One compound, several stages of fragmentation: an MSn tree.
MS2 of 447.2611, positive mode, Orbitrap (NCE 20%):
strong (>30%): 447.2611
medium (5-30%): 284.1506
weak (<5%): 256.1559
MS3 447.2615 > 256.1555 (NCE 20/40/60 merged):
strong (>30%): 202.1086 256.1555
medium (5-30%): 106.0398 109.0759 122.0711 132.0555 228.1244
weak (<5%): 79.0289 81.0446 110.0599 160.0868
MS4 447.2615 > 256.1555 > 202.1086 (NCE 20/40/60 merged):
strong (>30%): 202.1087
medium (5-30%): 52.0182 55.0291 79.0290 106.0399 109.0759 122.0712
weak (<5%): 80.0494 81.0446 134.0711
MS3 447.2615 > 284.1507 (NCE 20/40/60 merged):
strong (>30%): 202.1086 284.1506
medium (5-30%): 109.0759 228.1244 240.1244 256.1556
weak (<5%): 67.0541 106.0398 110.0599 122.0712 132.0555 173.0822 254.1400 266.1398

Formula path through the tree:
C24H31N8O+ -(C10H13N3O)-> C14H18N5+ -(C4H6)-> C10H12N5+
C24H31N8O+ -(C9H13N3)-> C15H18N5O+
1. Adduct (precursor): [M+H]+
2. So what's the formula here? C24H30N8O
3. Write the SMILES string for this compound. c1(C)cc(C)n(-c2ccnc(N3CCC(C(=O)N4CCN(c5ccccn5)CC4)CC3)n2)n1
